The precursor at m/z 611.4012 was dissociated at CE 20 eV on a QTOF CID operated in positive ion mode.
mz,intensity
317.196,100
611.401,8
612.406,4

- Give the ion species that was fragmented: [2M+Na]+
- Best-fit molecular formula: C15H26N4O2
- Assigned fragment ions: 317.196 C15H26N4NaO2+
